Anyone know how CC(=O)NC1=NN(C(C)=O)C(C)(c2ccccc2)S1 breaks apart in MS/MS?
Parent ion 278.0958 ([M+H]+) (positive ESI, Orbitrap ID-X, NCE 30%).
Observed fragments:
100.0506 = 1000, 177.0485 = 250, 83.0241 = 183, 137.0421 = 167, 194.0750 = 76,
158.0385 = 47, 142.0613 = 43, 177.1027 = 31, 118.0653 = 30, 116.0278 = 29,
236.0857 = 28, 57.0448 = 21
